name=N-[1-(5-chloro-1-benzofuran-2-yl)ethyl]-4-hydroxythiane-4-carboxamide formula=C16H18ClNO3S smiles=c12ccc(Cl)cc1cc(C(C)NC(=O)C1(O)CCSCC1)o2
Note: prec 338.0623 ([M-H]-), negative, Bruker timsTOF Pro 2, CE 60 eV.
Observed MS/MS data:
69.035 (4, C4H5O-), 115.019 (13, C8H3O-), 117.034 (5, C8H5O-), 150.996 (100, C8H4ClO-), 153.011 (39, C8H6ClO-), 194.038 (16, C10H9ClNO-)
Ion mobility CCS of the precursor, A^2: 182.8
